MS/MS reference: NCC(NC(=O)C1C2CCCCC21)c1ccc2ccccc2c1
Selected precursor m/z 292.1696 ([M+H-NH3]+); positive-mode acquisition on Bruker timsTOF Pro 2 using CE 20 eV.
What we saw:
79.055 8 C6H7+
95.086 19 C7H11+
123.081 100 C8H11O+
170.097 10 C12H12N+
292.170 97 C20H22NO+
Ion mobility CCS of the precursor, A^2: 177.3
